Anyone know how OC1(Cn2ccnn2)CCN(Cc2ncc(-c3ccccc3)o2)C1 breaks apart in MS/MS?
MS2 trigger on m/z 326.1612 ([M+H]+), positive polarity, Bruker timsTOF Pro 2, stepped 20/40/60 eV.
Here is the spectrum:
strong (>30%): 103.055 158.061 [C10H8NO+] 326.162 [C17H20N5O2+]
medium (5-30%): 77.039 [C6H5+] 96.081 [C6H10N+] 105.034 112.076 [C6H10NO+] 181.109 [C8H13N4O+]
CCS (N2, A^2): 175.2
